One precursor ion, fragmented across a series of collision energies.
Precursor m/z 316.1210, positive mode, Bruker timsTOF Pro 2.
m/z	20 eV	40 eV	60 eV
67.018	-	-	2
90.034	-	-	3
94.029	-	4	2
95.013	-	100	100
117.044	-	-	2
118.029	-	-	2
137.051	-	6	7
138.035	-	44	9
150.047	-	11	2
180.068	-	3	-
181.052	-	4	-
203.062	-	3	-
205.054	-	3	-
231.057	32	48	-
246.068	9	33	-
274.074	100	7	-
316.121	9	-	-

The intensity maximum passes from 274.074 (C12H9FN5O2+) at low energy to 95.013 (C5H3O2+) at high energy.
adduct: [M+H]+
fragments: 274.074 C12H9FN5O2+; 138.035 C7H5FNO+; 95.013 C5H3O2+
formula: C15H14FN5O2
smiles: CC(C)n1nnnc1-c1ccc(NC(=O)c2ccoc2)cc1F
